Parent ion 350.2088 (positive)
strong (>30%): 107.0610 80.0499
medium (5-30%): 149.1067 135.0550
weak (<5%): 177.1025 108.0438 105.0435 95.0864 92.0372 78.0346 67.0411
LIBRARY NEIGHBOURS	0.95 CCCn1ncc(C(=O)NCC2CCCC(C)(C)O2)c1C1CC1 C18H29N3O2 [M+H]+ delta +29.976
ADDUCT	[M+H]+
CANDIDATE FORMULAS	C11H24F5N7 (+0.5 ppm), C18H27N3O4 (+3.9 ppm), C16H29F2N3OS (+4.5 ppm); 30 CHNOPSFCl formulas within 10 ppm
FORMULA	C18H27N3O4
SMILES	CCCn1ncc(C(=O)NCC(C(=O)O)C2CCOCC2)c1C1CC1
NAME	3-[(5-cyclopropyl-1-propyl-1H-pyrazol-4-yl)formamido]-2-(oxan-4-yl)propanoic acid
INSTRUMENT	Bruker timsTOF Pro 2
COLLISION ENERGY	60 eV
CCS	187.4
